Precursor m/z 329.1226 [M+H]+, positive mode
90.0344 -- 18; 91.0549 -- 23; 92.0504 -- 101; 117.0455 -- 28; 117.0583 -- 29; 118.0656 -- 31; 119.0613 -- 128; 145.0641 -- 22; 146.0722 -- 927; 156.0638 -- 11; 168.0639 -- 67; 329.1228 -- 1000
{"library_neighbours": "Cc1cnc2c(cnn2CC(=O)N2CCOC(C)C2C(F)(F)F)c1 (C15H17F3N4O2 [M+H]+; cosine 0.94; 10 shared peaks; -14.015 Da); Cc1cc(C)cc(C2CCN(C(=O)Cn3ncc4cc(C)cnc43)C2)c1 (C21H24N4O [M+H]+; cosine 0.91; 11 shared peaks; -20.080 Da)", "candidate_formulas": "C15H20O8 (-1.5 ppm), C14H15F3N4O2 (+1.9 ppm), C16H24O3S2 (-4.2 ppm), C17H14F2N4O (+5.4 ppm), C15H24Cl2F2O (-5.8 ppm); 60 CHNOPSFCl formulas within 10 ppm", "formula": "C14H15F3N4O2", "precursor_ion": "C14H16F3N4O2+", "smiles": "COC1(C(F)(F)F)CN(C(=O)Cn2ncc3cc(C)cnc32)C1", "instrument": "Bruker timsTOF Pro 2", "collision_energy": "stepped 20/40/60 eV", "ccs": "168.9"}
